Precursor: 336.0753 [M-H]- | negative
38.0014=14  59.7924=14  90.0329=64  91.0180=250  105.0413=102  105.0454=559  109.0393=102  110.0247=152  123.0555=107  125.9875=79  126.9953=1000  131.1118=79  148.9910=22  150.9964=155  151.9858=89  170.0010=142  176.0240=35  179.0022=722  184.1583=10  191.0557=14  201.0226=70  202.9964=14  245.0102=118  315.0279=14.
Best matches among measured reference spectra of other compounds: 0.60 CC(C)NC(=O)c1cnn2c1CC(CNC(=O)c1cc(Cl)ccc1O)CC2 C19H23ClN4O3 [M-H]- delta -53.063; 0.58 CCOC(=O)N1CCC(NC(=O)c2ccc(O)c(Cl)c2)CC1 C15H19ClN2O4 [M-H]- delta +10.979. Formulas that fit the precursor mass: C15H16ClN3O4 (-1.1 ppm), C16H11F4N3O (-3.7 ppm), C11H12ClN9O2 (+6.9 ppm), C10H16FN5O5S (-9.0 ppm); 85 CHNOPSFCl formulas within 10 ppm. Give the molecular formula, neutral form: C15H16ClN3O4. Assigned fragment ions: 170.0010 C7H5ClNO2-, 150.9964 C8H4ClO-, 126.9953 C6H4ClO-, 105.0454 C6H5N2-, 91.0180 C6H3O-. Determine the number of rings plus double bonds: 9. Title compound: 5-chloro-2-[(2R,4S)-4-methoxy-2-(3-methyl-1,2,4-oxadiazol-5-yl)pyrrolidine-1-carbonyl]phenol. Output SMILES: COC1CC(c2nc(C)no2)N(C(=O)c2ccc(Cl)cc2O)C1. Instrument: Bruker timsTOF Pro 2. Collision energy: 60 eV. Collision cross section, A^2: 179.1.
